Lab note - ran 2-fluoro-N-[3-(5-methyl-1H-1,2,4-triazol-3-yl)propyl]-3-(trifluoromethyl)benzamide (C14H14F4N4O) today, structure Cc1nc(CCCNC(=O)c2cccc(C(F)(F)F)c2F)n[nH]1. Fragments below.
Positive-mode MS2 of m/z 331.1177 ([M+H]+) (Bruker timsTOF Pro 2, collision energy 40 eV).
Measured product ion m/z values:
124.0874:100[C6H10N3+] 191.0122:91[C8H3F4O+] 96.0558:11[C4H6N3+] 163.0171:7[C7H3F4+]
CCS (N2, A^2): 174.5
